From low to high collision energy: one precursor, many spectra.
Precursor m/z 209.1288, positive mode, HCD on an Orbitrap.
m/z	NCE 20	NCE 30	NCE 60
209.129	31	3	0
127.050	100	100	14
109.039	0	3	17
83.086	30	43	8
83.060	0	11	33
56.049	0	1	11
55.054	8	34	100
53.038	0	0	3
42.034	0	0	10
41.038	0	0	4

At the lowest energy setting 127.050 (C5H7N2O2+) is the base peak; at the highest, 55.054 (C4H7+) is.
1. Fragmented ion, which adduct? [M+H]+
2. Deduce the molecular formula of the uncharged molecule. C11H16N2O2
3. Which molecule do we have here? 1-cyclohexyl-5-methyl-1H-pyrazole-4-carboxylic acid
4. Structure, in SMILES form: Cc1c(C(=O)O)cnn1C1CCCCC1
